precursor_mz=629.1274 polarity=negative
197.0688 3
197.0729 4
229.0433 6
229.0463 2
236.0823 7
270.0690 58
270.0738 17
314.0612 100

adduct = [2M-H]-
formula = C15H13N3O3S
rdbe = 11
smiles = Cn1ccc2c(C(=O)NCc3nc(C(=O)O)cs3)cccc21
instrument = Bruker timsTOF Pro 2
collision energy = 20/40/60 eV combined
ccs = 232.0
